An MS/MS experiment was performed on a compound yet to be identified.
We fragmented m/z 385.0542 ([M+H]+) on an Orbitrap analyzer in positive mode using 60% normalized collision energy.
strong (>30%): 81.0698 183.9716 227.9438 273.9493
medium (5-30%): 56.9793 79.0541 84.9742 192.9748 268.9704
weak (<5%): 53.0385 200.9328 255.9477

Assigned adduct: [M+H]+. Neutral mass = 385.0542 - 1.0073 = 384.0469 Da.
Only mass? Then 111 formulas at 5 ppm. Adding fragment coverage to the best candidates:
C11H15F2N4O5PS +0.1 ppm, 98%
C12H15ClF2N4O4S -0.4 ppm, 98%
C9H17F4N4O2PS2 +0.7 ppm, 98%
C17H18Cl2N2O2S +0.8 ppm, 98%
C16H18ClN2O3PS +1.3 ppm, 98%
Equal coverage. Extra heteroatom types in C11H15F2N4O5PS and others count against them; C17H18Cl2N2O2S stands (+0.8 ppm, RDBE 9).
Key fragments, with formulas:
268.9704 C11H7Cl2N2S+, loss of C6H12O2
227.9438 C9H4Cl2NS+, loss of C8H15NO2
192.9748 C9H4ClNS+, loss of C8H15ClNO2
81.0698 C6H9+, loss of C11H10Cl2N2O2S
79.0541 C6H7+, loss of C11H12Cl2N2O2S
53.0385 C4H5+, loss of C13H14Cl2N2O2S
So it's CN(CC1(O)CCCC1)C(=O)c1csc(-c2ccc(Cl)cc2Cl)n1, which fits C17H18Cl2N2O2S.
